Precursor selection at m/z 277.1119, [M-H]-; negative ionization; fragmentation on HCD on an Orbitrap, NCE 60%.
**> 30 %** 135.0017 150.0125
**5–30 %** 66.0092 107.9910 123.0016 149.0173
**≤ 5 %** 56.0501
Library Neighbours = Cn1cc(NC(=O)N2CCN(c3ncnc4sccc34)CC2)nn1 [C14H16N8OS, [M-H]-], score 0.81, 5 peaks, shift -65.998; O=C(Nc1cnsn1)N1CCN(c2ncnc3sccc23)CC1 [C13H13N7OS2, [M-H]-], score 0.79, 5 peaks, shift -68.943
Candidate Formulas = C10H16F2N4O3 (+0.5 ppm), C11H20FN2O3P (-1.4 ppm), C13H18N4OS (-3.4 ppm), C13H24ClO2P (-3.8 ppm); 12 CHNOPSFCl formulas within 5 ppm
Formula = C13H18N4OS
Groups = amide, thiophene, pyrimidine
Smiles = CC(C)(C)NC(=O)C(C)Nc1ncnc2ccsc12
